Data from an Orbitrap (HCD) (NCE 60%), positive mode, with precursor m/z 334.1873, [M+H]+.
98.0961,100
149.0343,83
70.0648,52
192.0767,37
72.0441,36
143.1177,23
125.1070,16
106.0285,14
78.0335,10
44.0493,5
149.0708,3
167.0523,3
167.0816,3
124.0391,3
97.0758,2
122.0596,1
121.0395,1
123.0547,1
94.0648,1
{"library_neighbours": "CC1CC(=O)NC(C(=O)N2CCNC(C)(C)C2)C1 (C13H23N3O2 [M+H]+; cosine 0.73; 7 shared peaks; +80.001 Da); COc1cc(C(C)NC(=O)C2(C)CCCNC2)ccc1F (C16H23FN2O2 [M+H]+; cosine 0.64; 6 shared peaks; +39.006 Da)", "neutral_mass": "333.1801", "formula": "C16H23N5O3", "fragments": "149.0343 C7H5N2O2+, 98.0961 C6H12N+, 70.0648 C4H8N+", "smiles": "CCN1CCCC(NC(=O)Nc2ccc(C(=O)N(C)C)cn2)C1=O"}
